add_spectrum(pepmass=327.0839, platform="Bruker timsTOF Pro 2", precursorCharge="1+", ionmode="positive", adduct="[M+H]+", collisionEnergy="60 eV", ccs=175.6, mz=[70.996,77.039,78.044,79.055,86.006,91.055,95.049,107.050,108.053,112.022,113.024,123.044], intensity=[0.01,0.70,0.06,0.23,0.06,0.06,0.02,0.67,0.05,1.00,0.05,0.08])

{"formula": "C14H18N2O3S2", "smiles": "CCOc1ccc(S(=O)(=O)NC(C)c2nccs2)c(C)c1"}
